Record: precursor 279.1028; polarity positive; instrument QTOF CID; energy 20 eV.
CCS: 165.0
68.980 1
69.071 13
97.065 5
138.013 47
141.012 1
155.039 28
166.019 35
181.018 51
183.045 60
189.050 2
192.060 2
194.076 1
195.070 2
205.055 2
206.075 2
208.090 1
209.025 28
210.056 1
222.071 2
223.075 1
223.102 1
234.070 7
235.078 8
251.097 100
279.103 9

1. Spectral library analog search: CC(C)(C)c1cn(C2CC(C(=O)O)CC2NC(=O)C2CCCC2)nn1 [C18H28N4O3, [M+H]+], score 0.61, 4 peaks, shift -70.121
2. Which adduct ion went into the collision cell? [M+H]+
3. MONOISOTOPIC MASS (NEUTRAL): 278.0950
4. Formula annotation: C11H14N6OS
5. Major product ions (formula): 235.078 C9H11N6S+; 209.025 C6H5N6OS+; 183.045 C5H7N6S+; 166.019 C5H4N5S+; 69.071 C5H9+
6. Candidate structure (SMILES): CC(C(=O)NCc1nc(-c2nn[nH]n2)cs1)C1CC1
7. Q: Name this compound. 2-cyclopropyl-N-{[4-(2H-1,2,3,4-tetrazol-5-yl)-1,3-thiazol-2-yl]methyl}propanamide
